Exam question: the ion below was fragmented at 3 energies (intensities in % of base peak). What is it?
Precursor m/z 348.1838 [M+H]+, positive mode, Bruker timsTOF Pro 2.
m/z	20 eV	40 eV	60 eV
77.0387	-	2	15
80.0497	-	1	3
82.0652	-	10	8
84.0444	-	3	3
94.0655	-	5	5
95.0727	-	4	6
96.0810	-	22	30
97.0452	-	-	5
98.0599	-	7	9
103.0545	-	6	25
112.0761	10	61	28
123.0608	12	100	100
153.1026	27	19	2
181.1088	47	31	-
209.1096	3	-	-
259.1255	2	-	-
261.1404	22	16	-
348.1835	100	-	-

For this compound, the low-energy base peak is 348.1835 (C17H23FN5O2+) and the high-energy base peak is 123.0608 (C8H8F+).
Q: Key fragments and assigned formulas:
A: 261.1404 C15H18FN2O+; 181.1088 C8H13N4O+; 153.1026 C8H13N2O+; 123.0608 C8H8F+; 112.0761 C6H10NO+; 103.0545 C8H7+; 96.0810 C6H10N+; 82.0652 C5H8N+
Q: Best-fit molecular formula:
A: C17H22FN5O2
Q: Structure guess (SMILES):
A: Cc1ccc(CNC(=O)CN2CCC(O)(Cn3ccnn3)C2)cc1F
Q: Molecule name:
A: N-[(3-fluoro-4-methylphenyl)methyl]-2-{3-hydroxy-3-[(1H-1,2,3-triazol-1-yl)methyl]pyrrolidin-1-yl}acetamide
